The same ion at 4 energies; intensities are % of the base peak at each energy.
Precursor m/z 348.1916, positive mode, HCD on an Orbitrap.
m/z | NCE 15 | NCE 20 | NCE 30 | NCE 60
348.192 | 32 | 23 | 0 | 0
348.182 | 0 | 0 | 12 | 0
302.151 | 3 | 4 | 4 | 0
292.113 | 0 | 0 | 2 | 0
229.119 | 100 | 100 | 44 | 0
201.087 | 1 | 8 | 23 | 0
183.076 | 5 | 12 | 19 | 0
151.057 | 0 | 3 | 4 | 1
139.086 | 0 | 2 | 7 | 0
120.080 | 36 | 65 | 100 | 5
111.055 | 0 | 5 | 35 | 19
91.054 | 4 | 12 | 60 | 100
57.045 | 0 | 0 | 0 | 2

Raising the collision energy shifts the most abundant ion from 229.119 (C10H17N2O4+) to 91.054 (C7H7+).
ADDUCT: [M+H]+
FRAGMENTS: 229.119 C10H17N2O4+, 201.087 C8H13N2O4+, 183.076 C8H11N2O3+, 120.080 C8H10N+, 111.055 C5H7N2O+, 91.054 C7H7+
FORMULA: C18H25N3O4
SMILES: CCOC(=O)NN=C1CCN(Cc2ccccc2)CC1C(=O)OCC
